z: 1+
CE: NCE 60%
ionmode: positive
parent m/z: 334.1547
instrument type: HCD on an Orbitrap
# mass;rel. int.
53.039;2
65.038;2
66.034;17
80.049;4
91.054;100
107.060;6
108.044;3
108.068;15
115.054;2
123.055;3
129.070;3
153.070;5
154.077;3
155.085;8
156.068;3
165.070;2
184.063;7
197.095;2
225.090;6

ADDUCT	[M+H]+
NEUTRAL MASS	333.1477
FORMULA	C20H19N3O2
FRAGMENTS	155.085 C12H11+, 153.070 C12H9+, 108.068 C6H8N2+, 107.060 C6H7N2+, 91.054 C7H7+, 80.049 C5H6N+
SMILES	Cc1ncnc(C(=O)Nc2ccc(OCc3ccccc3)cc2)c1C
